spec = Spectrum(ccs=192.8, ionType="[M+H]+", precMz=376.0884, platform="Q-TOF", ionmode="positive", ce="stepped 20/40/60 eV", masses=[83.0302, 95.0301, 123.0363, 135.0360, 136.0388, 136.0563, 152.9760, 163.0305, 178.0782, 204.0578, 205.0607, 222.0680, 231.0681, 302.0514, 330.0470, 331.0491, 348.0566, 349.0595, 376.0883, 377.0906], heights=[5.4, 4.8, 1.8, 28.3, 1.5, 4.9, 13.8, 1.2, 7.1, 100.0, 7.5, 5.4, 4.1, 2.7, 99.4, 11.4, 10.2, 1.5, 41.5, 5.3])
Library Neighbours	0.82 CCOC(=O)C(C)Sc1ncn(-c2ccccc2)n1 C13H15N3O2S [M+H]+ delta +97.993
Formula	C16H14FN5O3S
Fragments	348.0566 C14H11FN5O3S+; 330.0470 C14H9FN5O2S+; 204.0578 C10H7FN3O+; 178.0782 C9H9FN3+; 95.0301 C6H4F+
Smiles	CCOC(=O)c1csc(NC(=O)c2nc(C)n(-c3ccc(F)cc3)n2)n1
